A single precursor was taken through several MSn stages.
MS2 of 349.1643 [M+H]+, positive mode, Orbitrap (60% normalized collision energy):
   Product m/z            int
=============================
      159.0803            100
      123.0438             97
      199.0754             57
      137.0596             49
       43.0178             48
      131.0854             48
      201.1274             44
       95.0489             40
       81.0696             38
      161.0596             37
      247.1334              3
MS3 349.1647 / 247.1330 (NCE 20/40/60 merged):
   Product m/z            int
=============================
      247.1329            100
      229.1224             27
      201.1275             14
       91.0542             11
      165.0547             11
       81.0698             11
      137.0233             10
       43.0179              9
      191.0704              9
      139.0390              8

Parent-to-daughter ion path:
C19H25O6+, minus C4H6O3 gives C15H19O3+
FORMULA	C19H24O6
SMILES	CC(=O)OC1CCC(C)C2(C)C(OC(C)=O)c3c(C)coc3C(=O)C12
